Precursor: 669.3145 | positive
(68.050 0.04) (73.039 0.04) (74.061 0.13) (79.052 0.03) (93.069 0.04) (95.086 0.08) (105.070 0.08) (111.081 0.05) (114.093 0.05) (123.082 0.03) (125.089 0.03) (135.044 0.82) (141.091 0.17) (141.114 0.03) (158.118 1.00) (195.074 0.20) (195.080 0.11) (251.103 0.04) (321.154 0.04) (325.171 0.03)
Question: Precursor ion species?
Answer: [2M+H]+
Question: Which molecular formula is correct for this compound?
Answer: C17H22N2O5
Question: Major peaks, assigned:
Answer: 158.118 C8H16NO2+; 141.091 C8H13O2+; 135.044 C8H7O2+; 114.093 C6H12NO+; 111.081 C7H11O+; 105.070 C8H9+; 95.086 C7H11+; 74.061 C3H8NO+
Question: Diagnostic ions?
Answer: 135.044 = methylenedioxybenzyl or methoxybenzoyl
Question: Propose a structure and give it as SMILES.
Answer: O=C(NCc1ccc2c(c1)OCO2)NC1CCOC2(CCOC2)C1
Question: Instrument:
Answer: Bruker timsTOF Pro 2
Question: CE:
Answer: 60 eV
Question: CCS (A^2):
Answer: 255.2
